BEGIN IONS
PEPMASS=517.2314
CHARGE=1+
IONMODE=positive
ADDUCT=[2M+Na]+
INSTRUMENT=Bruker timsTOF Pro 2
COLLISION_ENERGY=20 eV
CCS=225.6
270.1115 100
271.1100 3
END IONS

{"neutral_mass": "247.1208", "formula": "C14H17NO3", "precursor_ion": "C28H34N2NaO6+"}
